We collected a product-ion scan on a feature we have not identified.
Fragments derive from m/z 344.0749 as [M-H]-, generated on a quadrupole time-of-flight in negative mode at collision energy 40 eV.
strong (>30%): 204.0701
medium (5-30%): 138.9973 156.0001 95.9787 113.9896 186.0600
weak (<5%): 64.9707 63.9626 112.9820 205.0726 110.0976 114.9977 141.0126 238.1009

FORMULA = C13H19N3O4S2
GROUPS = amide; sulfonamide; thiazole
SMILES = CC(=O)Nc1ncc(S(=O)(=O)NC2C3CCOC3C2(C)C)s1
